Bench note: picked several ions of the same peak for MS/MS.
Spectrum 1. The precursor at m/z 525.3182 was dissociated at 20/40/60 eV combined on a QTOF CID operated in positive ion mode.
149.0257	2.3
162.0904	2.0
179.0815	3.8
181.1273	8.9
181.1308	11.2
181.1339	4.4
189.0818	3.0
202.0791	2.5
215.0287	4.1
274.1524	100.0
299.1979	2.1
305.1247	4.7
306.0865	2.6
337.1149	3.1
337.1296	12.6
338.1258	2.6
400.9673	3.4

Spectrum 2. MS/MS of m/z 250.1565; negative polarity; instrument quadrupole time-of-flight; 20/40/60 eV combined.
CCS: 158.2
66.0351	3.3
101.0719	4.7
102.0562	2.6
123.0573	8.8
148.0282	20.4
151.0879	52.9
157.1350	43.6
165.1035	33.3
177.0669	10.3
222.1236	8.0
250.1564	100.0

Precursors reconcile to 251.1645 from 525.3182 as [2M+Na]+; 251.1638 from 250.1565 as [M-H]-.
{"formula": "C13H21N3O2", "fragments": "from the [2M+Na]+ precursor, 274.1524 C13H21N3NaO2+, 181.1308 C8H18N2NaO+, 179.0815 C9H11N2O2+", "smiles": "C(=O)(CN(CC)C(=O)c1ccc[nH]1)NC(C)(C)C"}
